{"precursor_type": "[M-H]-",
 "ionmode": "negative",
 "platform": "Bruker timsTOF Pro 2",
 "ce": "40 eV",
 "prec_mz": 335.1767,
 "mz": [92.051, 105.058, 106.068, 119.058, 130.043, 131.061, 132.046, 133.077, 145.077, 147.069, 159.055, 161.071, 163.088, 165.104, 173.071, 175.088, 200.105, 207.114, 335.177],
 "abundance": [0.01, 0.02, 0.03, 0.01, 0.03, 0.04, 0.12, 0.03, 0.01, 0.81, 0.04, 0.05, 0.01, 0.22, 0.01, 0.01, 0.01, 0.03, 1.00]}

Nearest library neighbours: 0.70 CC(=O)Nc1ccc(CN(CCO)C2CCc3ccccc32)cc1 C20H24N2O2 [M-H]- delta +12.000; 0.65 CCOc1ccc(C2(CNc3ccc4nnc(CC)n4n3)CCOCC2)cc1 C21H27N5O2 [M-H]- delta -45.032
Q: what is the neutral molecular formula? C21H24N2O2
MS2 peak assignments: 165.104 C9H13N2O-; 147.069 C9H9NO-; 132.046 C8H6NO-
Functional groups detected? amide, tertiary amine, benzene ring, morpholine
Q: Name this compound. N-[3-({2,3-dihydrospiro[indene-1,2'-morpholin]-4'-yl}methyl)phenyl]acetamide
2D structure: CC(=O)Nc1cccc(CN2CCOC3(CCc4ccccc43)C2)c1
